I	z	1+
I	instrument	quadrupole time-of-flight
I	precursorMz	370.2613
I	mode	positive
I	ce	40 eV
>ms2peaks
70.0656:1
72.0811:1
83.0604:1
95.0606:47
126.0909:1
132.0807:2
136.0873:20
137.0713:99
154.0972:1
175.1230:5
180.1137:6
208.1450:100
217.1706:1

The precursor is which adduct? [M+H]+
Which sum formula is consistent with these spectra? C21H31N5O
Annotated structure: CC(CCN1CCN(c2ccccc2)CC1)NC(=O)CCc1cnn(C)c1
